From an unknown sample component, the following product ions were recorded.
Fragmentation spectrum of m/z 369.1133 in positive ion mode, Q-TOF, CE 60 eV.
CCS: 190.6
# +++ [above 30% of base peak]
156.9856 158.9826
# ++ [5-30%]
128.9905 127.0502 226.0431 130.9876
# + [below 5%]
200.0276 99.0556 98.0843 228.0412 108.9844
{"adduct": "[M+H]+", "neutral_mass": "368.1051", "precursor_ion": "C16H19ClFN4O3+", "formula": "C16H18ClFN4O3", "rdbe": "9", "groups": "amide, tertiary amine, urea, benzene ring, piperazine, aryl fluoride, aryl chloride", "smiles": "O=C(c1cc(Cl)ccc1F)N1CCN(CC(=O)N2CCNC2=O)CC1"}
